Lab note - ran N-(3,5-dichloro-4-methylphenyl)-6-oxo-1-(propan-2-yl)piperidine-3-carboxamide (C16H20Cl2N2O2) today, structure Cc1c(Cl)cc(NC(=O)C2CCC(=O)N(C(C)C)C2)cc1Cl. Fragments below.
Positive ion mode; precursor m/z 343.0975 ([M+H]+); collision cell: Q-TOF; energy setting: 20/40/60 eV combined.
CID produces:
|m/z (Th)|RA|Annotation|
|---:|---:|---:|
|70.066|10|C4H8N+|
|72.081|78|C4H10N+|
|98.061|65|C5H8NO+|
|126.056|15|C6H8NO2+|
|140.108|15|C8H14NO+|
|141.034|4||
|168.103|20|C9H14NO2+|
|173.988|10|C7H6Cl2N+|
|176.003|5|C7H8Cl2N+|
|188.004|4|C8H8Cl2N+|
|201.983|5|C8H6Cl2NO+|
|212.004|5|C10H8Cl2N+|
|244.030|5|C11H12Cl2NO+|
|272.023|10|C12H12Cl2NO2+|
|301.051|31|C13H15Cl2N2O2+|
|343.098|100|C16H21Cl2N2O2+|
Ion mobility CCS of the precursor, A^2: 185.6
